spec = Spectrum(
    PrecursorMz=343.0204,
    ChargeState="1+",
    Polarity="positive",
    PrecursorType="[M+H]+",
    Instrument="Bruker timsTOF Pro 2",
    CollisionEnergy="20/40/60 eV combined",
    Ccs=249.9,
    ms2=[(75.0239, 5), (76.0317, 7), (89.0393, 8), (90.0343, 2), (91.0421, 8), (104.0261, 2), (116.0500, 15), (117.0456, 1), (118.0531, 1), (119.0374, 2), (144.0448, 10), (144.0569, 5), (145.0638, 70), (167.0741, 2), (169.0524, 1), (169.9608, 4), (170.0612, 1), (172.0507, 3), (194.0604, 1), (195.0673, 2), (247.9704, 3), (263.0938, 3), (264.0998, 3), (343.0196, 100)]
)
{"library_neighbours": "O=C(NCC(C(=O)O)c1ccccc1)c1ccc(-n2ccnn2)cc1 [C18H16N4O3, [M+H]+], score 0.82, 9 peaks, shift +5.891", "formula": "C15H11BrN4O", "fragments": "144.0569 C8H6N3+; 91.0421 C6H5N+; 89.0393 C7H5+; 76.0317 C6H4+; 75.0239 C6H3+", "groups": "amide; benzene ring; aryl bromide", "smiles": "c1cccc(NC(=O)c2cccc(-n3ccnn3)c2)c1Br", "name": "N-(2-bromophenyl)-3-(1H-1,2,3-triazol-1-yl)benzamide"}
